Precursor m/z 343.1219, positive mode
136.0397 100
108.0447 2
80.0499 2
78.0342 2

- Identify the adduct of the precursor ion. [M+H]+
- Give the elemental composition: C19H19ClN2O2
- Identify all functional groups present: amide, benzene ring, pyridine, aryl chloride
- Canonical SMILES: Cn1cccc(C(=O)N2CC3(CCCC3)c3cccc(Cl)c32)c1=O
- MS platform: Bruker timsTOF Pro 2
- Which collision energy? 40 eV
- Collision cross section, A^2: 176.5
